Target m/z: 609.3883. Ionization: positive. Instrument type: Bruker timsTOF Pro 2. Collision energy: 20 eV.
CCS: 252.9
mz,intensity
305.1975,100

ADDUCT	[2M+H]+
FORMULA	C16H24N4O2
FRAGMENTS	305.1975 C16H25N4O2+
